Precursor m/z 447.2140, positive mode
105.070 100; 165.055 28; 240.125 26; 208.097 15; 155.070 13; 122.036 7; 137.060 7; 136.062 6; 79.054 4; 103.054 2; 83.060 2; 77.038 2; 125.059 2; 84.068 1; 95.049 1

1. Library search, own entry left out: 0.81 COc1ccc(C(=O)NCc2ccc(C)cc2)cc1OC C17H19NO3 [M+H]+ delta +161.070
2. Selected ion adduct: [M+H]+
3. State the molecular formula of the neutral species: C24H26N6O3
4. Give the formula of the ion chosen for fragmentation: C24H27N6O3+
5. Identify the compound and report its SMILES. COc1cc(OC)cc(C(=O)NCCn2ncc3c(NCCc4ccccc4)ncnc32)c1
6. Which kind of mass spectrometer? Orbitrap ID-X
7. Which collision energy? NCE 60%
